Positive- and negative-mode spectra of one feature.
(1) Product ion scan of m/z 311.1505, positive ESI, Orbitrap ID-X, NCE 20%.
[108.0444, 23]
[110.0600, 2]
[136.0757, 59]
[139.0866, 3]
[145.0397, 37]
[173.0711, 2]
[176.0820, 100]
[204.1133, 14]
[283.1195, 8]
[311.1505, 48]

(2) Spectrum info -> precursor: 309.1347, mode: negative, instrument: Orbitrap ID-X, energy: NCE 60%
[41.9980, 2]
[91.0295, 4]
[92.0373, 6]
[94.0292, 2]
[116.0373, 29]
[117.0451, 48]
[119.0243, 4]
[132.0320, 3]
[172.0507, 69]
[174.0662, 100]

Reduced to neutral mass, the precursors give 310.1432 from 311.1505 as [M+H]+; 310.1420 from 309.1347 as [M-H]-.
formula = C17H18N4O2
fragments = from the [M+H]+ precursor, 283.1195 C15H15N4O2+, 176.0820 C9H10N3O+, 145.0397 C8H5N2O+, 136.0757 C8H10NO+, 108.0444 C6H6NO+
smiles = CCOc1ncccc1CN(C)C(=O)c1ccc2nc[nH]c2c1
name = N-[(2-ETHOXYPYRIDIN-3-YL)METHYL]-N-METHYL-1H-1,3-BENZODIAZOLE-5-CARBOXAMIDE
